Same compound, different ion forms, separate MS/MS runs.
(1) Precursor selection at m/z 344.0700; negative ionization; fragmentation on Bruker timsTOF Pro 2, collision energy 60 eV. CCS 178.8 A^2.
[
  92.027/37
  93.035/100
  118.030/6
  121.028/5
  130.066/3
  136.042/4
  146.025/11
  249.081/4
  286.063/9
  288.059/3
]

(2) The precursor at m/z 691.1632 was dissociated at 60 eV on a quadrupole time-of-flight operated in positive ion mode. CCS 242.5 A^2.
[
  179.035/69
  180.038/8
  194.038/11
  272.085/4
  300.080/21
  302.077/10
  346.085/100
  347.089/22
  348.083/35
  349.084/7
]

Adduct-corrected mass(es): 345.0773 from 344.0700 as [M-H]-; 345.0780 from 691.1632 as [2M+H]+.
What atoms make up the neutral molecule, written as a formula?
C18H16ClNO4
Interpreted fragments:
from the [2M+H]+ precursor, 346.085 C18H17ClNO4+, 272.085 C16H15ClNO+, 194.038 C10H9ClNO+, 179.035 C9H7O4+
Structure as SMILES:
O=C(O)COc1cccc(C(=O)N2CCc3c(Cl)cccc3C2)c1
What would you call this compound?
2-[3-(5-chloro-1,2,3,4-tetrahydroisoquinoline-2-carbonyl)phenoxy]acetic acid
